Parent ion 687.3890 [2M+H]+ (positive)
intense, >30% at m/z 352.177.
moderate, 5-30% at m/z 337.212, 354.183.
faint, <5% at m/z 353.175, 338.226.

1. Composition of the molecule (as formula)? C19H25N3O3
2. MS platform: Bruker timsTOF Pro 2
3. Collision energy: 20 eV
4. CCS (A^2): 254.1
